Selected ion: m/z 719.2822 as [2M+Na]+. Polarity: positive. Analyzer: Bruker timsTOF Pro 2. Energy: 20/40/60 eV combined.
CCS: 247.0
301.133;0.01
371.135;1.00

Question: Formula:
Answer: C16H20F4N2O2
